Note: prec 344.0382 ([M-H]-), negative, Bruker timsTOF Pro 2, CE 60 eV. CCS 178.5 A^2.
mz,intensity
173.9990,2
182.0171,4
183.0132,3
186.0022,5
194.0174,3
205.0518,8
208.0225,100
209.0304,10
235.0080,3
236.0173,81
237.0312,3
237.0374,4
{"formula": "C15H12ClN5OS", "groups": "amide; thioether; benzene ring; aryl chloride", "smiles": "CSc1ccc(Cl)c(C(=O)Nc2ccc(-c3nnn[nH]3)cc2)c1", "name": "2-chloro-5-(methylsulfanyl)-N-[4-(1H-1,2,3,4-tetrazol-5-yl)phenyl]benzamide"}
